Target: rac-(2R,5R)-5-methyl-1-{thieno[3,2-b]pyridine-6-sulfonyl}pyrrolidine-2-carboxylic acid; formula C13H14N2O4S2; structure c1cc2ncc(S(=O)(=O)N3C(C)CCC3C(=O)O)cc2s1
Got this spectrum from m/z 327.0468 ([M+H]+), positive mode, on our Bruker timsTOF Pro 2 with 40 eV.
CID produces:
| mass/charge | Intensity | annotation |
| :--- | :--- | :--- |
| 82.0654 | 53 | C5H8N+ |
| 84.0809 | 5 | C5H10N+ |
| 92.0502 | 4 | C6H6N+ |
| 109.0107 | 4 |  |
| 123.0145 | 3 |  |
| 124.0222 | 19 |  |
| 128.0713 | 53 | C6H10NO2+ |
| 134.0067 | 27 | C7H4NS+ |
| 135.0144 | 52 | C7H5NS+ |
| 136.0222 | 100 | C7H6NS+ |
| 137.0096 | 3 |  |
| 138.0175 | 6 |  |
| 151.0090 | 16 |  |
| 152.0174 | 26 |  |
| 197.9686 | 5 | C7H4NO2S2+ |
| 199.9837 | 8 | C7H6NO2S2+ |
| 214.9941 | 3 | C7H7N2O2S2+ |
| 281.0414 | 5 | C12H13N2O2S2+ |
Ion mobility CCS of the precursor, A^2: 169.0
